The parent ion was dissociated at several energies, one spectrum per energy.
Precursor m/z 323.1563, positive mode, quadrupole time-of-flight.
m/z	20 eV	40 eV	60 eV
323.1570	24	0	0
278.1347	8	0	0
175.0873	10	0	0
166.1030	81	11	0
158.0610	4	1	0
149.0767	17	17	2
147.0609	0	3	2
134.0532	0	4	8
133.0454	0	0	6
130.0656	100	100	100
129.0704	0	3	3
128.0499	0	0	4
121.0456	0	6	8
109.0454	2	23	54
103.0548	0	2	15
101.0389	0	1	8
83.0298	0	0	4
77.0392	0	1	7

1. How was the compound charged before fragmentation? [M+H]+
2. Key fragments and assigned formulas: 175.0873 C10H11N2O+, 166.1030 C10H13FN+, 149.0767 C10H10F+, 130.0656 C9H8N+, 109.0454 C7H6F+, 103.0548 C8H7+
3. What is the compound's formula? C20H19FN2O
4. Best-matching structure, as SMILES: O=C(Cc1c[nH]c2ccccc12)NCC1(c2cccc(F)c2)CC1
